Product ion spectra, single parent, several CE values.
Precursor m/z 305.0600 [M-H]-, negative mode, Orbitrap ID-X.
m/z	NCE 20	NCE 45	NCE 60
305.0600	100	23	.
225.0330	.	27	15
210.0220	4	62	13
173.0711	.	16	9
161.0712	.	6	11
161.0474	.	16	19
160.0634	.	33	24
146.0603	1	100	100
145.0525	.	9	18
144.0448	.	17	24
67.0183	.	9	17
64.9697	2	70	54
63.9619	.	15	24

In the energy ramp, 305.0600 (C14H13N2O4S-) starts as the base peak and 146.0603 (C9H8NO-) ends as it.
Question: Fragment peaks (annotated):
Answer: 225.0330 C9H9N2O3S-, 210.0220 C9H8NO3S-, 146.0603 C9H8NO-, 145.0525 C9H7NO-, 144.0448 C9H6NO-, 67.0183 C4H3O-, 64.9697 HO2S-, 63.9619 O2S-
Question: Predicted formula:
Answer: C14H14N2O4S
Question: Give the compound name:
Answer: N-(2-furylmethyl)-2-oxo-1,2,3,4-tetrahydro-6-quinolinesulfonamide
Question: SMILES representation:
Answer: O=C1CCc2cc(S(=O)(=O)NCc3ccco3)ccc2N1
